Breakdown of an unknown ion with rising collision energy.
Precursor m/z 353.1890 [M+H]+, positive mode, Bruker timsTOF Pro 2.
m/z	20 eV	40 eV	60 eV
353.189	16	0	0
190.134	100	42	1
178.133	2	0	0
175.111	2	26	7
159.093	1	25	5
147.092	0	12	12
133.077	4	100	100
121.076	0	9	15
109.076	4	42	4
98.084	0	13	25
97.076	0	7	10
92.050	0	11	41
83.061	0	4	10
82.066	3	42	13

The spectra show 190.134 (C11H16N3+) as the strongest signal at low energy, with 133.077 (C8H9N2+) taking its place at high energy.
Composition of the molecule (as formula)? C19H21FN6
Molecular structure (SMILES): CN1CCN(c2ncccc2CNc2ncnc3c(F)cccc23)CC1
